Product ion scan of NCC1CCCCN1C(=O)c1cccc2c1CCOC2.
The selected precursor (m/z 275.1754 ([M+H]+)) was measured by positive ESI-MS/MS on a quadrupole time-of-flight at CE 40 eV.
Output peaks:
161.0602 (100), 258.1495 (59), 103.0550 (51), 228.1388 (21), 105.0708 (20), 131.0496 (15), 133.0655 (12), 77.0398 (4), 147.0811 (3), 98.0975 (3)
CCS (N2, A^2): 168.7
